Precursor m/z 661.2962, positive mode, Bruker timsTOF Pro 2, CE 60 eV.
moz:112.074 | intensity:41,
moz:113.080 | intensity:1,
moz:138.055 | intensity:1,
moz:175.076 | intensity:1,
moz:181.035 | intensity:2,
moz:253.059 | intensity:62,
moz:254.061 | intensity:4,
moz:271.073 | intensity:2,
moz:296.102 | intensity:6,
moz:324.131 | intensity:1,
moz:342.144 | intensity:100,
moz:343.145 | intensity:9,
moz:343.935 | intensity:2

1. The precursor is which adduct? [2M+Na]+
2. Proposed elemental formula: C16H21N3O4
3. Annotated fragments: 296.102 C14H15N3NaO3+; 253.059 C12H10N2NaO3+; 112.074 C4H11NNaO+
4. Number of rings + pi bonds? 8
5. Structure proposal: CCOC(=O)c1[nH]c2ccccc2c1NC(=O)N(CC)CCO
6. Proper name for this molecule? ethyl 3-{[ethyl(2-hydroxyethyl)carbamoyl]amino}-1H-indole-2-carboxylate
